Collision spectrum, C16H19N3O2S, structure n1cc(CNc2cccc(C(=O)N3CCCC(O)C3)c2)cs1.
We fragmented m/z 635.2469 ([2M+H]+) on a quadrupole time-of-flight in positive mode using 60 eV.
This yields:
strong: 217.043
medium: 189.048 84.082
CCS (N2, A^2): 232.3
